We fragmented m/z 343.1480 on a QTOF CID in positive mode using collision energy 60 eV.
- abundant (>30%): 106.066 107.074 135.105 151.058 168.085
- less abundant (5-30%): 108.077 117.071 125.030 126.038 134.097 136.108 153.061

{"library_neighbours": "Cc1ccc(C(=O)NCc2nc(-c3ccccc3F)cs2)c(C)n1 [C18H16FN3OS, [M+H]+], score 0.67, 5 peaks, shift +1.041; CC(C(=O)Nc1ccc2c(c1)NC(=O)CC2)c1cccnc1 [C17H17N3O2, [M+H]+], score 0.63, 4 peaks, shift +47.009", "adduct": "[M+H]+", "formula": "C19H22N2O2S", "precursor_ion": "C19H23N2O2S+", "smiles": "CC(=O)Nc1ccc(CC(=O)Nc2sc3c(c2C)CCCC3)cc1", "name": "2-(4-acetamidophenyl)-N-(3-methyl-4,5,6,7-tetrahydro-1-benzothiophen-2-yl)acetamide"}
